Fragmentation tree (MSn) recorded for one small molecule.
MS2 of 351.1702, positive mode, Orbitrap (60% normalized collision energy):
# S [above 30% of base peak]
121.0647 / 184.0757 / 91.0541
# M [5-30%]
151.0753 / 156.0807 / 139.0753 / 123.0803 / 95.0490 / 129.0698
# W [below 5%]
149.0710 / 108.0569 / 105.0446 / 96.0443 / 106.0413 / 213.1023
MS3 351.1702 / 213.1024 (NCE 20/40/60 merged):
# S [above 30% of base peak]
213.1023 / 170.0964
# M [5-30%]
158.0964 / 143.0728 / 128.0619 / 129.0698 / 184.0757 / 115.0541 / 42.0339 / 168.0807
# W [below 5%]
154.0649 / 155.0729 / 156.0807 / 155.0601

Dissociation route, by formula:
C21H23N2O3+, minus C8H10O2 gives C13H13N2O+
ADDUCT: [M+H]+
FORMULA: C21H22N2O3
SMILES: COc1ccc(OC)c(CNC(=O)c2cc(-c3ccccc3)cn2C)c1
NAME: N-[(2,5-DIMETHOXYPHENYL)METHYL]-1-METHYL-4-PHENYL-1H-PYRROLE-2-CARBOXAMIDE
